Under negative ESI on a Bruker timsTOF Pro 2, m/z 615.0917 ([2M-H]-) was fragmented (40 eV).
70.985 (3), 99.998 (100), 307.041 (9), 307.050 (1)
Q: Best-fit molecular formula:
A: C13H13ClN4OS
Q: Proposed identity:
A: 3-[1-(4-chlorophenyl)cyclobutyl]-1-(1,2,3-thiadiazol-5-yl)urea
Q: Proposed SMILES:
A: O=C(Nc1cnns1)NC1(c2ccc(Cl)cc2)CCC1
